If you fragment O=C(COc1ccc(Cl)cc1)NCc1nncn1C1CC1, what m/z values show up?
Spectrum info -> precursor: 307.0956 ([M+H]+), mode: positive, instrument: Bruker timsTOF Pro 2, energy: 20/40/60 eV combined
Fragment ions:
77.0401 4 C6H5+
108.0563 5 C5H6N3+
110.0723 7 C5H8N3+
111.0004 22 C6H4Cl+
113.0162 6 C6H6Cl+
122.0721 28 C6H8N3+
137.0827 13 C6H9N4+
139.0988 10 C6H11N4+
141.0109 10 C7H6ClO+
150.0669 2 C7H8N3O+
151.0987 29 C7H11N4+
180.1010 6
250.0750 8
279.1019 15 C13H16ClN4O+
307.0961 100 C14H16ClN4O2+
Collision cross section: 169.6
